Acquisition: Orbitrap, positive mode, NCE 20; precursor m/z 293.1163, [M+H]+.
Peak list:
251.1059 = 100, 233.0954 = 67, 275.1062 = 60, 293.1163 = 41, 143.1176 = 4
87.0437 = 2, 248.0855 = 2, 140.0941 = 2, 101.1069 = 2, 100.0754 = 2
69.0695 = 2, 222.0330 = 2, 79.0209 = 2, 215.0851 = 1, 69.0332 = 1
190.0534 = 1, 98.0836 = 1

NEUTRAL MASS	292.1093
PRECURSOR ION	C11H21N2O5S+
FRAGMENTS	275.1062 C11H19N2O4S+; 251.1059 C9H19N2O4S+; 233.0954 C9H17N2O3S+; 143.1176 C7H15N2O+
NEUTRAL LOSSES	H2O (water) to 275.1062, C2H2O (ketene) to 251.1059, C2H4O2 (acetic acid) to 233.0954
FORMULA	C11H20N2O5S
RDBE	3
GROUPS	carboxylic acid; amide; sulfonamide
SMILES	CC(=O)N1CCCN(S(=O)(=O)CCCC(=O)O)CC1
